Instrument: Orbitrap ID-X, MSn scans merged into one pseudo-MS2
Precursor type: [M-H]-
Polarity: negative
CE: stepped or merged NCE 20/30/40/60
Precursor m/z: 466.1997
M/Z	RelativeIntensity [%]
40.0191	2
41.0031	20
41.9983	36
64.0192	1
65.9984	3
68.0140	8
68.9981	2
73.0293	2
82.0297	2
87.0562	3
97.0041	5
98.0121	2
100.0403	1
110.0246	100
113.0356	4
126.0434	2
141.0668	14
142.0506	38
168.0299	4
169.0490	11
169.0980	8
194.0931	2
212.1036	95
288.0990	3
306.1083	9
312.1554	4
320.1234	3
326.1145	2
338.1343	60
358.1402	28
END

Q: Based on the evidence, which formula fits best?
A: C22H30FN3O7
Q: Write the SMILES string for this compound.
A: COC(=O)CC(NC(=O)C(C)NC(=O)C(NC(=O)OCc1ccccc1)C(C)C)C(=O)CF
